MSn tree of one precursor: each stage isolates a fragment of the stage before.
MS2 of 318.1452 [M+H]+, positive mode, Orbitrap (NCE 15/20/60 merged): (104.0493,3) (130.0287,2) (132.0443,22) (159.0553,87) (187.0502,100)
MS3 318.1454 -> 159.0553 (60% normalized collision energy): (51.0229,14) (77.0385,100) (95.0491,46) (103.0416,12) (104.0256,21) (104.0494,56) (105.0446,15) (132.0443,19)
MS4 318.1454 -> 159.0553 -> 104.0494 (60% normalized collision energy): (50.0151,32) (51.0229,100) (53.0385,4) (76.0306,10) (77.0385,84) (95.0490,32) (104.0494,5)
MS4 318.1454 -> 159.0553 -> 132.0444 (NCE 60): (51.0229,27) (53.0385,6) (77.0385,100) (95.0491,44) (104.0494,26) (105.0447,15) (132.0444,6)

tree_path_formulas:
C16H20N3O4+ -(C7H13NO3)-> C9H7N2O+ -(C2HNO)-> C7H6N+
C16H20N3O4+ -(C7H13NO3)-> C9H7N2O+ -(CHN)-> C8H6NO+
Identify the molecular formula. C16H19N3O4. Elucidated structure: CC(C)CC(NC(=O)Cn1ncc2ccccc2c1=O)C(=O)O.
